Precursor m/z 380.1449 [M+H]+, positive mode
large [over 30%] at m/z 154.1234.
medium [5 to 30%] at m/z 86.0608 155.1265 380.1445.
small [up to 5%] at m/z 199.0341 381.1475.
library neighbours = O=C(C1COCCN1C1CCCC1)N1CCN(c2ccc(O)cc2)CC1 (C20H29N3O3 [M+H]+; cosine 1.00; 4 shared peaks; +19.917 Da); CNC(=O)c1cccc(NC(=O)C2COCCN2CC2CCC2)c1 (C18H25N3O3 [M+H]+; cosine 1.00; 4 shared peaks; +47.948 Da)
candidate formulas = C18H22FN3O3S (+2.7 ppm), C20H20F3NO3 (-5.0 ppm), C12H23FN7O2PS (+5.4 ppm); 109 CHNOPSFCl formulas within 10 ppm
formula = C18H22FN3O3S
groups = amide; methoxy; tertiary amine; benzene ring; morpholine; thiazole; aryl fluoride
smiles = c12cc(F)cc(OC)c1nc(NC(=O)C1COCCN1C1CCCC1)s2
instrument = Bruker timsTOF Pro 2
collision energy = 20/40/60 eV combined
ccs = 191.7
